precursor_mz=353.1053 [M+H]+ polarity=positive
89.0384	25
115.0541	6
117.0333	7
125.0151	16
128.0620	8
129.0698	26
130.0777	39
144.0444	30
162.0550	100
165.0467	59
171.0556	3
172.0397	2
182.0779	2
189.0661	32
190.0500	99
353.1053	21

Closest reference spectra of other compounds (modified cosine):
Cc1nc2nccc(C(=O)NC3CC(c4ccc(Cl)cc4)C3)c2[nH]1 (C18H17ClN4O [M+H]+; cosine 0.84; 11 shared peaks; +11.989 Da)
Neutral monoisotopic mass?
352.0979
Deduce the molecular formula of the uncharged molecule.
C20H17ClN2O2
Give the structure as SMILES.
O=C(NC1CC(c2cccc(Cl)c2)C1)c1cc2ccccc2c(=O)[nH]1
Which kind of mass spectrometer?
Orbitrap ID-X
Energy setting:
stepped or merged NCE 20/30/60
